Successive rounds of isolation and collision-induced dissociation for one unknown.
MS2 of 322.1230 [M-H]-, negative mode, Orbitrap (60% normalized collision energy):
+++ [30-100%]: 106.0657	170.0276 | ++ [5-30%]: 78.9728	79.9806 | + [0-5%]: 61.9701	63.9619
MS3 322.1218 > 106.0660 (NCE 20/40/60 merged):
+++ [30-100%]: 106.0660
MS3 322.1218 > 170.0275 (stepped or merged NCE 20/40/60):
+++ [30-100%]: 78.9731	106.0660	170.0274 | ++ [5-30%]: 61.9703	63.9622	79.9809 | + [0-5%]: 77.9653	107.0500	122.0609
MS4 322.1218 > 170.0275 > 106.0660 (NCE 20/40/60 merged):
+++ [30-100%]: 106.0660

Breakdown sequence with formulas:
C15H20N3O3S- -(C8H12N2O3S)-> C7H8N-
C15H20N3O3S- -(C8H12N2O)-> C7H8NO2S- -(O2S)-> C7H8N-
FORMULA: C15H21N3O3S
NAME: gliclazide
SMILES: Cc1ccc(S(=O)(=O)NC(=O)NN2CC3CCCC3C2)cc1
